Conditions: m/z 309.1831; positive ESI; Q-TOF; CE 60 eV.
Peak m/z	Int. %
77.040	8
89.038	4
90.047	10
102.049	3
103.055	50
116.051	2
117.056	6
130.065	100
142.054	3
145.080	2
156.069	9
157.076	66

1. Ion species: [M+H]+
2. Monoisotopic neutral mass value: 308.1749
3. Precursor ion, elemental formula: C17H21N6+
4. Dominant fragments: 157.076 C10H9N2+; 156.069 C10H8N2+; 142.054 C9H6N2+; 130.065 C9H8N+; 103.055 C8H7+; 90.047 C7H6+; 89.038 C7H5+; 77.040 C6H5+
5. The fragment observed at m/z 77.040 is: C6H5+
6. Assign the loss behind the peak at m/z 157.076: C7H12N4
7. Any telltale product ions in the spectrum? 77.040 = phenyl
8. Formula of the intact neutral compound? C17H20N6
9. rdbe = 11
10. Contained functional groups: secondary amine, benzene ring, imidazole
11. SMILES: Cc1nnc2n1CC(NCc1ccc(-n3ccnc3)cc1)CC2
